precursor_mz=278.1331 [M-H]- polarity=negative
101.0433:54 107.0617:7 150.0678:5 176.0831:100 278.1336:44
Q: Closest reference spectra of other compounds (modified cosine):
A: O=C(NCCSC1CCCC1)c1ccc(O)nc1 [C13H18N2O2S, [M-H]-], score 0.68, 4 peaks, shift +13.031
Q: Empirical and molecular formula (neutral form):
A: C14H21N3OS
Q: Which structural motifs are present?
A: amide, thioether, pyrazole
Q: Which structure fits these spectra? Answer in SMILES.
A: C(=O)(NCCSC1CCCC1)c1cc(C2CC2)[nH]n1
Q: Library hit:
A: N-[2-(cyclopentylsulfanyl)ethyl]-5-cyclopropyl-1H-pyrazole-3-carboxamide
Q: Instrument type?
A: Bruker timsTOF Pro 2
Q: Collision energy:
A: 20 eV
Q: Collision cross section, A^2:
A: 168.3
